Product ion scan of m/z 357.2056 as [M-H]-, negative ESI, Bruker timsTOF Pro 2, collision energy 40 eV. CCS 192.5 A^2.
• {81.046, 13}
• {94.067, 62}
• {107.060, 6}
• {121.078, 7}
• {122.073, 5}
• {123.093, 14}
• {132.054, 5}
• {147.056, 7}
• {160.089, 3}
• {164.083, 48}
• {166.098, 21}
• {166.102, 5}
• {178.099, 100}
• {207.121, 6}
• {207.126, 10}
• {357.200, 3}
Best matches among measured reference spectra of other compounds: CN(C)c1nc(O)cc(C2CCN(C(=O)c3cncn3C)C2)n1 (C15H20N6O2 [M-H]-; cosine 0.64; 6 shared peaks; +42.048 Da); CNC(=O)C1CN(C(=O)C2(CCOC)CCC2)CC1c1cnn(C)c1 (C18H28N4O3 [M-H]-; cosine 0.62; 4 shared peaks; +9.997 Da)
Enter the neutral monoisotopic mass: 358.2117
Candidate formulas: C18H26N6O2 (+3.2 ppm), C17H30N2O6 (+7.0 ppm), C11H31FN8S2 (+8.8 ppm), C18H28F6 (+9.4 ppm); 40 CHNOPSFCl formulas within 10 ppm
Anyone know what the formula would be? C18H26N6O2
Degree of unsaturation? 9
Structure, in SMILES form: CNC(=O)C1CN(C(=O)c2c(C)n[nH]c2C(C)C)CC1c1cnn(C)c1
